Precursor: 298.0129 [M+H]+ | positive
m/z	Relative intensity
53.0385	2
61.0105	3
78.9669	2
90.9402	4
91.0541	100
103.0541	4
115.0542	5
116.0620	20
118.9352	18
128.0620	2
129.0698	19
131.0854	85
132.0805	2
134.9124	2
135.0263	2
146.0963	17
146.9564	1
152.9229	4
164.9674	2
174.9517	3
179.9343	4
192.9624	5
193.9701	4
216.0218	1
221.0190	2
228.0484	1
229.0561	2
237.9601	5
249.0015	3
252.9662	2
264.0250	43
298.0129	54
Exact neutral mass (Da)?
297.0049
Molecular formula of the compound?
C13H12ClNOS2
What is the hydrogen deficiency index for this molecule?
8
Q: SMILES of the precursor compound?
O=c1ssc(N2CCc3ccccc3C2C)c1Cl
Which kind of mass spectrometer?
Orbitrap ID-X
CE:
stepped or merged NCE 20/30/60
